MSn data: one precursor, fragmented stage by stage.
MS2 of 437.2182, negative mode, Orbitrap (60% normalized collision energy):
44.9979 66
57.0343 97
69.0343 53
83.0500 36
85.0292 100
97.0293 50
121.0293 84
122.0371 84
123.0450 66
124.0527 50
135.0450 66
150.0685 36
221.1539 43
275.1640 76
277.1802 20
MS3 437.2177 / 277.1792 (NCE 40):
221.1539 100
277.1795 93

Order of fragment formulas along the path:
C23H33O8-, minus C6H8O5 gives C17H25O3-
ADDUCT	[M+HCOO]-
FORMULA	C22H32O6
SMILES	O1C2C(O)C(=C)C(O)C(O)C12CC1C(C)=CCC2C(C)(C(=O)O)CCCC12C
NAME	Epoxyphomalin C
